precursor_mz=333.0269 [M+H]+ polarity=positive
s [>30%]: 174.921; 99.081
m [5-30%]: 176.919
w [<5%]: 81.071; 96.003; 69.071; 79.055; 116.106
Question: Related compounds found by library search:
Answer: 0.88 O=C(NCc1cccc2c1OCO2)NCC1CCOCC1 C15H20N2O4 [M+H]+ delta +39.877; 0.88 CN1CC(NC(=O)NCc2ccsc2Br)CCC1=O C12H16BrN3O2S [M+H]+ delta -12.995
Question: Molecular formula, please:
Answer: C12H17BrN2O2S
Question: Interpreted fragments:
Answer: 174.921 C5H4BrS+; 99.081 C6H11O+; 81.071 C6H9+
Question: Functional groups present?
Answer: urea, thiophene, aryl bromide
Question: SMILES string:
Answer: O=C(NCc1cc(Br)cs1)NCC1CCOCC1
Question: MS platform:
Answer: Bruker timsTOF Pro 2
Question: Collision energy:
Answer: 40 eV
Question: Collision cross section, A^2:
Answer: 166.1
